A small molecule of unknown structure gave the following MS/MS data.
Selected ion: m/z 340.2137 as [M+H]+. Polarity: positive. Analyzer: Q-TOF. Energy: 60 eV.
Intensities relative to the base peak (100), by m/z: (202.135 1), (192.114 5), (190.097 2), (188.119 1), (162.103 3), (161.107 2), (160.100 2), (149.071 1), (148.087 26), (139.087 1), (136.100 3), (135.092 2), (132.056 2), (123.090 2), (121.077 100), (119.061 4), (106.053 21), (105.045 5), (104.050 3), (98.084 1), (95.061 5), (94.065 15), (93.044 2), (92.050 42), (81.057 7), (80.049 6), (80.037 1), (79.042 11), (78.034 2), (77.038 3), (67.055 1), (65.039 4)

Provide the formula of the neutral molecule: C19H25N5O. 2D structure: CC1CN(Cc2cccnc2)CCN1C(=O)c1cc(N(C)C)ccn1. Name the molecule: N,N-dimethyl-2-{2-methyl-4-[(pyridin-3-yl)methyl]piperazine-1-carbonyl}pyridin-4-amine.
